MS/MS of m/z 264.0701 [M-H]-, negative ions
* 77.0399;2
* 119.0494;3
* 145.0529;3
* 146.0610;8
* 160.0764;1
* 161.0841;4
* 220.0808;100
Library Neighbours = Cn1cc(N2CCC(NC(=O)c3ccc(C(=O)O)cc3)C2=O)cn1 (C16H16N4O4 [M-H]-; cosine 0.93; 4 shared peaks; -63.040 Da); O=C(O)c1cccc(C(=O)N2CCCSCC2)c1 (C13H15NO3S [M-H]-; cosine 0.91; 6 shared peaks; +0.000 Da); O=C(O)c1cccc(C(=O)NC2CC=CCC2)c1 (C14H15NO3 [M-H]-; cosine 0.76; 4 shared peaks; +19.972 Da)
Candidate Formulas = C13H15NO3S (+0.4 ppm), C8H16ClN5OS (+3.7 ppm), C7H16N5O2PS (+4.3 ppm), C9H15NO8 (-9.0 ppm), C5H11F4N5O3 (-9.2 ppm); 21 CHNOPSFCl formulas within 10 ppm
Formula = C13H15NO3S
Fragments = 220.0808 C12H14NOS-; 161.0841 C10H11NO-; 146.0610 C9H8NO-
Smiles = c1cc(C(=O)N2CCCSCC2)ccc1C(=O)O
Instrument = Bruker timsTOF Pro 2
Collision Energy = 40 eV
Ccs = 169.3
